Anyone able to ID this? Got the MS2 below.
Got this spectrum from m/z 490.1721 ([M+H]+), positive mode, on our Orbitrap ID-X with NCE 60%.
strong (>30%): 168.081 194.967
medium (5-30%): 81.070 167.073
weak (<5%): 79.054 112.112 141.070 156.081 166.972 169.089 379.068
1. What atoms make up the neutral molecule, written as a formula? C28H28ClN3OS
2. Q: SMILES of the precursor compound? CNC1CCC(N(Cc2cccc(-c3ccncc3)c2)C(=O)c2sc3ccccc3c2Cl)CC1
